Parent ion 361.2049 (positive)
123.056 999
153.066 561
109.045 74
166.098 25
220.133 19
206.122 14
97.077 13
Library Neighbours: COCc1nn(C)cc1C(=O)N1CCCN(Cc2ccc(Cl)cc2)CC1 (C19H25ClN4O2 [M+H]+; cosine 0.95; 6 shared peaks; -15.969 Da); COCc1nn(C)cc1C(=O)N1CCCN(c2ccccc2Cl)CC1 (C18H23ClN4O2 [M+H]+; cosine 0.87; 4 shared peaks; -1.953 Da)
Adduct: [M+H]+
Neutral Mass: 360.1962
Formula: C19H25FN4O2
Precursor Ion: C19H26FN4O2+
Fragments: 153.066 C7H9N2O2+, 109.045 C7H6F+
Smiles: COCc1nn(C)cc1C(=O)N1CCCN(Cc2ccc(F)cc2)CC1
Instrument: Bruker timsTOF Pro 2
Collision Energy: 40 eV
